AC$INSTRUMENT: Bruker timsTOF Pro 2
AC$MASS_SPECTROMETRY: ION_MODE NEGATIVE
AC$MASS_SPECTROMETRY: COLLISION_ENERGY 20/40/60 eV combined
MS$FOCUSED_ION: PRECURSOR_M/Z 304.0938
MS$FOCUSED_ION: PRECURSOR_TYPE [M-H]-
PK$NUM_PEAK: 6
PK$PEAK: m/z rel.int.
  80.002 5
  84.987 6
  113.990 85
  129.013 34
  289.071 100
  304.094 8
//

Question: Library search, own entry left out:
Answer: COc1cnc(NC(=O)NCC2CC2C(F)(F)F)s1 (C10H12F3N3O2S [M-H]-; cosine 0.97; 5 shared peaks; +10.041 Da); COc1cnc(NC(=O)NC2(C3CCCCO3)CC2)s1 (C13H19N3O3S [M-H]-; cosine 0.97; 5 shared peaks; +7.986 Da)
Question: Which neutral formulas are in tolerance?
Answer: C12H17F2N3O2S (+0.4 ppm), C20H13F2N (-1.7 ppm), C8H21Cl2N5O3 (-3.5 ppm), C9H15F4N3O4 (+4.0 ppm), C7H12F5N7O (-4.2 ppm); 44 CHNOPSFCl formulas within 10 ppm
Question: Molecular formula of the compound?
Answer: C12H17F2N3O2S
Question: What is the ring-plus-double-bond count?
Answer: 5
Question: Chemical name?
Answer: 1-[2-(3,3-difluorocyclopentyl)ethyl]-3-(5-methoxy-1,3-thiazol-2-yl)urea
Question: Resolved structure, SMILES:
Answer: COc1cnc(NC(=O)NCCC2CCC(F)(F)C2)s1
